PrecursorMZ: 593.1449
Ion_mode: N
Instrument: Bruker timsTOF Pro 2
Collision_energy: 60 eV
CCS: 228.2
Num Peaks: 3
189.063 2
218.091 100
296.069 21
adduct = [2M-H]-
neutral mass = 297.0759
formula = C10H14F3N3O2S
rdbe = 4
smiles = C(F)(F)(F)c1cnc(C2CCN(S(C)(=O)=O)CC2)[nH]1
